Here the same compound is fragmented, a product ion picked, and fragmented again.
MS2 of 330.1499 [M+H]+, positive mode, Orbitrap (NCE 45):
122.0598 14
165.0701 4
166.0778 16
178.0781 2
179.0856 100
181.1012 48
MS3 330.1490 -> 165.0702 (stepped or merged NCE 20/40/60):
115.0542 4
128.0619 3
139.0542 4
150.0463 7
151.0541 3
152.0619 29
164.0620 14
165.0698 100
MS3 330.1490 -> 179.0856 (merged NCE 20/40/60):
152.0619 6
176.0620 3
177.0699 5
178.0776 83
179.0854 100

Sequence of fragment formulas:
C22H20NO2+ -(C9H11NO2)-> C13H9+
C22H20NO2+ -(C8H9NO2)-> C14H11+
1. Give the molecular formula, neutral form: C22H19NO2
2. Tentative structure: COc1ccc(NC(=O)C2(C)c3ccccc3-c3ccccc32)cc1
